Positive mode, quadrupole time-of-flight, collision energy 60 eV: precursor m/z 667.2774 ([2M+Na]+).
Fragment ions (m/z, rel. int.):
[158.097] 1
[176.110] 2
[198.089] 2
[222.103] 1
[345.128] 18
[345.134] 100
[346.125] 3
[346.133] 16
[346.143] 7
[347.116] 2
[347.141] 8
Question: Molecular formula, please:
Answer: C18H18N4O2
Question: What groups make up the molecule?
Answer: amide, benzene ring, pyridine
Question: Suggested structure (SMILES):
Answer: Cc1cccc(CC(=O)NCCc2noc(-c3ccccn3)n2)c1
